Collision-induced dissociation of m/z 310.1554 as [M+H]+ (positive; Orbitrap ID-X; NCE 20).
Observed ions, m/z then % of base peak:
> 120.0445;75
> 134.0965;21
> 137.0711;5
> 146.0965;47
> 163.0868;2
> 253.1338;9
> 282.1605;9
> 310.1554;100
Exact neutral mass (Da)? 309.1477
Deduce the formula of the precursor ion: C18H20N3O2+
Which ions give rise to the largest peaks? 146.0965 C10H12N+; 134.0965 C9H12N+; 120.0445 C7H6NO+
How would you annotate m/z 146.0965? C10H12N+
Product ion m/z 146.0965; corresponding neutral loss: C8H8N2O2
Suggest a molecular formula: C18H19N3O2
Calculate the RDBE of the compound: 11
Substructures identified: amide, lactam, benzene ring, pyridine, piperazine
Translate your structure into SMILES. Cc1ccc(N2CCN(C(=O)c3ccc(C)nc3)CC2=O)cc1
